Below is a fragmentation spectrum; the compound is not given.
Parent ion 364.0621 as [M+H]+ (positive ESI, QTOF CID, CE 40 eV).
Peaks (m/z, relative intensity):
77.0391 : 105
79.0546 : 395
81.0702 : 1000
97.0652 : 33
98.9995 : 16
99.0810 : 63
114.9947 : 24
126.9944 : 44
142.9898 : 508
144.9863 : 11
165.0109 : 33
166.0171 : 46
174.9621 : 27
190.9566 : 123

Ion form [M+H]+; neutral M computed as 364.0621 - 1.0073 = 363.0548.
Accurate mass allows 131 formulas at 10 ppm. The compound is C14H18ClNO6S (+1.3 ppm, 6 rings plus double bonds).
How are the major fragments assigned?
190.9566 C6H4ClO3S+, loss of C8H15NO3
165.0109 C9H6ClO+, loss of C5H13NO5S
126.9944 C6H4ClO+, loss of C8H15NO5S
99.0810 C6H11O+, loss of C8H8ClNO5S
97.0652 C6H9O+, loss of C8H10ClNO5S
81.0702 C6H9+, loss of C8H10ClNO6S
79.0546 C6H7+, loss of C8H12ClNO6S
77.0391 C6H5+, loss of C8H14ClNO6S; phenyl
Substructures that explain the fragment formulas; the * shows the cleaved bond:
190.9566 *Oc1ccc(Cl)cc1S(*)(=O)=O
126.9944 *Oc1ccc(Cl)cc1*
99.0810 *CC1CCCCO1
97.0652 *CC1CCCCO1
With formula C14H18ClNO6S, the structure that explains the spectrum is O=C(O)CNS(=O)(=O)c1cc(Cl)ccc1OCC1CCCCO1.
